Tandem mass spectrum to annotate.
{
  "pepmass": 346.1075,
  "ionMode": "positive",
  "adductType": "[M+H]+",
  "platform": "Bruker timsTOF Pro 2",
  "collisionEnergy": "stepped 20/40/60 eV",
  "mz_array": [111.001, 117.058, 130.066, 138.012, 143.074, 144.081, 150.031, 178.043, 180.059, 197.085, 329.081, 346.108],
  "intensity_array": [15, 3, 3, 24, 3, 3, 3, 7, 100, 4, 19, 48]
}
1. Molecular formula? C16H16ClN5O2
2. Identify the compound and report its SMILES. NC(=O)c1nccnc1C(=O)NC1CCN(c2ccc(Cl)cc2)C1
